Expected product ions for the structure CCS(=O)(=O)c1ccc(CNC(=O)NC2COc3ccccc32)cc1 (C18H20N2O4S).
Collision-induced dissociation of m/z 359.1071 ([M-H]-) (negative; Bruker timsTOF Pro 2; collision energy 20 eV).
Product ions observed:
short [≤ 5 %]: 93.0345, 210.0603, 210.0658. medium [5–30 %]: 183.0510, 289.0903, 359.1068. tall [> 30 %]: 316.1029.
Collision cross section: 180.0
